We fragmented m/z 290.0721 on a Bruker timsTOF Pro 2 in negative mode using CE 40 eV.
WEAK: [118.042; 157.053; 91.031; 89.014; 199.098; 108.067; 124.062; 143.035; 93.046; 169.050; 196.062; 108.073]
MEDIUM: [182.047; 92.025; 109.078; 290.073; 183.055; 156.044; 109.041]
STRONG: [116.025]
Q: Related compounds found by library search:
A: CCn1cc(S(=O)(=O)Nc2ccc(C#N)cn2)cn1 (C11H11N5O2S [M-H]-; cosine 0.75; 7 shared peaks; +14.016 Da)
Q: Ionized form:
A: [M-H]-
Q: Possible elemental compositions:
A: C12H13N5O2S (+1.3 ppm), C7H14ClN9S (+4.2 ppm), C7H13F4N5OS (+5.8 ppm), C14H14ClN3O2 (+6.6 ppm), C7H19FN3O4PS (-8.3 ppm); 42 CHNOPSFCl formulas within 10 ppm
Q: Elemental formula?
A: C12H13N5O2S
Q: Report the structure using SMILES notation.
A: CC(C)n1cnc(S(=O)(=O)Nc2cc(C#N)ccn2)c1
Q: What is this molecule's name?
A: N-(4-cyanopyridin-2-yl)-1-(propan-2-yl)-1H-imidazole-4-sulfonamide
